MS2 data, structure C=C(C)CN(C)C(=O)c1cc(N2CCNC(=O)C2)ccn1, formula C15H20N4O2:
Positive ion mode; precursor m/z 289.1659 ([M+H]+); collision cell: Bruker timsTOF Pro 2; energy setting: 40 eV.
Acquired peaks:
peak 176.0824 100
peak 148.0869 17
peak 217.1090 12
peak 194.0945 8
peak 146.0721 7
peak 135.0549 5
peak 99.0548 3
peak 121.0785 3
peak 80.0491 3
peak 159.0559 3
peak 149.0722 3
peak 177.0783 3
peak 175.0745 3
peak 131.0611 3
peak 230.1289 2
